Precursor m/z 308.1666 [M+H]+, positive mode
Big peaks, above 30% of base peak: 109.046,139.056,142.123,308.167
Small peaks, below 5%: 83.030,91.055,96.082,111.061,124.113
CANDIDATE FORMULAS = C17H22FNO3 (+3.1 ppm), C9H21N7O5 (-3.6 ppm), C20H21NO2 (+6.8 ppm), C10H19F2N7O2 (+8.1 ppm); 21 CHNOPSFCl formulas within 10 ppm
FORMULA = C17H22FNO3
PRECURSOR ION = C17H23FNO3+
GROUPS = amide; methoxy; benzene ring; pyrrolidine; aryl fluoride
SMILES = COc1ccc(F)cc1CC(=O)N1CCC2(CCCOC2)C1
INSTRUMENT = Bruker timsTOF Pro 2
COLLISION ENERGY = stepped 20/40/60 eV
